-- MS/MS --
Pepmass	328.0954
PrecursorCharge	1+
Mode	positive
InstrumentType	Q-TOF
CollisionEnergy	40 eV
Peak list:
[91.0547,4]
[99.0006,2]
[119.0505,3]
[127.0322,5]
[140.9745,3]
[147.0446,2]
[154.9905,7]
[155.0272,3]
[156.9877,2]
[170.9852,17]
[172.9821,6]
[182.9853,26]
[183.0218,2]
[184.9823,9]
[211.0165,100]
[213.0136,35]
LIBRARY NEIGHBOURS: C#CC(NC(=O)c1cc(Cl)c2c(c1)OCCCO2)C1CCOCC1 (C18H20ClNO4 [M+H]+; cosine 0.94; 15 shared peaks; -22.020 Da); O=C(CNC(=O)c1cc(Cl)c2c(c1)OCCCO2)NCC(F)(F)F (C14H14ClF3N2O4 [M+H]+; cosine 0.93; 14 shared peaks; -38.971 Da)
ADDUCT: [M+H]+
NEUTRAL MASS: 327.0874
CANDIDATE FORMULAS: C8H17F4N3O4S (+1.6 ppm), C15H18ClNO5 (+2.4 ppm), C8H16Cl2FN9 (-2.6 ppm), C8H18ClF4N5S (-8.1 ppm), C9H16F2N5O4P (-8.2 ppm); 65 CHNOPSFCl formulas within 10 ppm
FORMULA: C15H18ClNO5
FRAGMENTS: 211.0165 C10H8ClO3+, 182.9853 C8H4ClO3+, 170.9852 C7H4ClO3+, 154.9905 C7H4ClO2+, 140.9745 C6H2ClO2+, 127.0322 C7H8Cl+
SMILES: O=C(OC)C(C)(C)NC(=O)c1cc(Cl)c2c(c1)OCCCO2
